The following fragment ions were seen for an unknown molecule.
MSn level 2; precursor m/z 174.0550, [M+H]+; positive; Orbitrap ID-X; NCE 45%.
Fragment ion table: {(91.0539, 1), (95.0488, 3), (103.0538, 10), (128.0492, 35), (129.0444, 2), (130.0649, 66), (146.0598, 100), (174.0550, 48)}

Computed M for [M+H]+: 174.0550 - 1.0073 = 173.0477
Only C10H7NO2 satisfies the 5 ppm criterion, deviating by +0.3 ppm (RDBE 8).
With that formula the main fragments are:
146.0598 C9H8NO+, loss of carbon monoxide (CO)
130.0649 C9H8N+, loss of carbon dioxide (CO2)
128.0492 C9H6N+, loss of formic acid (or H2O + CO) (CH2O2)
Annotated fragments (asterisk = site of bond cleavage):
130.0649 *c1cnc2ccccc2c1
128.0492 *c1cnc2ccccc2c1
How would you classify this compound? Quinolines and derivatives
Taken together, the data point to Quinoline-3-carboxylic acid (C10H7NO2; O=C(O)c1cnc2ccccc2c1).
